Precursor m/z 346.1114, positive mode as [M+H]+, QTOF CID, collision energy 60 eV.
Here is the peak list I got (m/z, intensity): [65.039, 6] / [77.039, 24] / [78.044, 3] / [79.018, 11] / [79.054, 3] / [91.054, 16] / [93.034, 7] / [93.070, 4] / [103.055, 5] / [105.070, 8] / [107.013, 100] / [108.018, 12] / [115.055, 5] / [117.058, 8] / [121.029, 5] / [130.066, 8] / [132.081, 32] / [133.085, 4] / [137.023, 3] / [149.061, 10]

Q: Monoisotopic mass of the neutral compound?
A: 345.1035
Q: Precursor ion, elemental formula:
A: C18H20NO4S+
Q: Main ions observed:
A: 132.081 C9H10N+; 107.013 C6H3O2+; 91.054 C7H7+; 79.018 C5H3O+; 77.039 C6H5+
Q: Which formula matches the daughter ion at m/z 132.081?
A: C9H10N+
Q: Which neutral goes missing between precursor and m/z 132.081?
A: C9H10O4S
Q: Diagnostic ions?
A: 91.054 = benzyl/tropylium, 77.039 = phenyl
Q: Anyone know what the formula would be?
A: C18H19NO4S
Q: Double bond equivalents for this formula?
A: 10
Q: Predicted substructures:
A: sulfonamide; benzene ring
Q: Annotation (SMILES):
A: c1ccc2c(c1)CN(S(=O)(=O)c1ccc3c(c1)OCCCO3)CC2
Q: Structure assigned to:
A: 2-(3,4-dihydro-2H-1,5-benzodioxepine-7-sulfonyl)-1,2,3,4-tetrahydroisoquinoline
